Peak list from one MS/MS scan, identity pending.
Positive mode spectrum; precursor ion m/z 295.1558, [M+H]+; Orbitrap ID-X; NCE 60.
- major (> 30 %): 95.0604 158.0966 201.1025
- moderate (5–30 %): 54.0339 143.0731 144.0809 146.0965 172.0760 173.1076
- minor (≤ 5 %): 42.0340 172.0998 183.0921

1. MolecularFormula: C17H18N4O
2. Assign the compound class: Organoheterocyclic compounds > Indoles and derivatives > N-alkylindoles
3. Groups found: lactam; benzene ring; indole; imidazole
4. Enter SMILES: Cc1[nH]cnc1CN1CCc2c(c3ccccc3n2C)C1=O
5. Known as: alosetron
